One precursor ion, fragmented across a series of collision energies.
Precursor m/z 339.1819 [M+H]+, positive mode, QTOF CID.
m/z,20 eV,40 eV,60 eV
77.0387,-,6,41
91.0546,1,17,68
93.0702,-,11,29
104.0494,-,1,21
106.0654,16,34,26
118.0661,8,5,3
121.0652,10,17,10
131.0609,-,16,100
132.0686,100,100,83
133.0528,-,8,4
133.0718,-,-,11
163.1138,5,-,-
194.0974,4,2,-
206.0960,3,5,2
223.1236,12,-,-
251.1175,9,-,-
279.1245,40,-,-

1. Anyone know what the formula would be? C19H22N4O2
2. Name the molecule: 2-(1H-1,2,3-benzotriazol-1-yl)-N-({4-[(propan-2-yloxy)methyl]phenyl}methyl)acetamide
3. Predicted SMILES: CC(C)OCc1ccc(CNC(=O)Cn2nnc3ccccc32)cc1
